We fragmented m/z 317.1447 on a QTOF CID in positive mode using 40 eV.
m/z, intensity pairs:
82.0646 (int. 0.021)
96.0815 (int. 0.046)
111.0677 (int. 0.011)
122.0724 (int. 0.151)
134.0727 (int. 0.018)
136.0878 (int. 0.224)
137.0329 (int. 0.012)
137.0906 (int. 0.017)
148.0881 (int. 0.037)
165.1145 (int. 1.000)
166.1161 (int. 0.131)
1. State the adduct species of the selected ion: [M+H]+
2. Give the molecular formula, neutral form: C11H15F3N8
3. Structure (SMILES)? n1c[nH]nc1C1CCCCN1Cc1nnnn1CC(F)(F)F
4. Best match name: 2-(1H-1,2,4-triazol-3-yl)-1-{[1-(2,2,2-trifluoroethyl)-1H-1,2,3,4-tetrazol-5-yl]methyl}piperidine
